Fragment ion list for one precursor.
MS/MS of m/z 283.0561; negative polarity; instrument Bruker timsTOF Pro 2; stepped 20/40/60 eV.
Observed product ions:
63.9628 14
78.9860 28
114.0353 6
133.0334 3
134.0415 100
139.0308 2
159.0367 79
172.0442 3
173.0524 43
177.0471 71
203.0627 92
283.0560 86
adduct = [M-H]-
neutral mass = 284.0631
formula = C12H13FN2O3S
groups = amide; benzene ring; indole; aryl fluoride
smiles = CS(=O)(=O)CCNC(=O)c1c[nH]c2ccc(F)cc12
